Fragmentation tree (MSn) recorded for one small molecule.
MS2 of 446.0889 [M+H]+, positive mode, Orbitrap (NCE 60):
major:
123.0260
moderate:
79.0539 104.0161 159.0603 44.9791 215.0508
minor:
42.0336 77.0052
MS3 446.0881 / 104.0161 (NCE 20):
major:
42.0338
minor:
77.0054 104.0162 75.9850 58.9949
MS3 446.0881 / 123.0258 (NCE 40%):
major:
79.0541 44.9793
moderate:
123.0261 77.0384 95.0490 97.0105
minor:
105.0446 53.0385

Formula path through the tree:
C22H21FNO4S2+, minus C19H15FO3S gives C3H6NOS+
C22H21FNO4S2+, minus C15H14FNO4S gives C7H7S+
Molecular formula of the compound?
C22H20FNO4S2
Molecular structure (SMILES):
c1c(Oc2ccc(F)cc2)cccc1C(=O)N1CCC(c2cccs2)S(=O)(=O)CC1
